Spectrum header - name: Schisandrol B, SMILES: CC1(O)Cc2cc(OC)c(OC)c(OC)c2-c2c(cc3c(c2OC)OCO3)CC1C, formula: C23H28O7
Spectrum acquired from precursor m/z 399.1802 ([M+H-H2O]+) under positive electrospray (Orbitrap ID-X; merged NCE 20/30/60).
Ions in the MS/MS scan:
255.0659 | 22;
285.0764 | 21;
299.0925 | 49;
316.0946 | 20;
326.1151 | 31;
330.1098 | 89;
337.1434 | 42;
343.1178 | 20;
357.1327 | 21;
368.1616 | 63;
369.1696 | 59;
399.1805 | 100
